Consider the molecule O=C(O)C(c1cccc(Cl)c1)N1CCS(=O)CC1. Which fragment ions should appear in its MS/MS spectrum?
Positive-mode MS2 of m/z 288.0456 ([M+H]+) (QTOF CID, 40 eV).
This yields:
Mz 77.006 Int 16 = C2H5OS+,
Mz 77.039 Int 58 = C6H5+,
Mz 102.035 Int 7 = C7H4N+,
Mz 102.038 Int 16 = C4H8NS+,
Mz 103.055 Int 7,
Mz 113.015 Int 78 = C6H6Cl+,
Mz 120.048 Int 100 = C4H10NOS+,
Mz 139.032 Int 13,
Mz 141.011 Int 86 = C7H6ClO+,
Mz 166.042 Int 22 = C9H9ClN+,
Mz 169.006 Int 16 = C8H6ClO2+
Ion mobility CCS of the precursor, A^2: 164.3
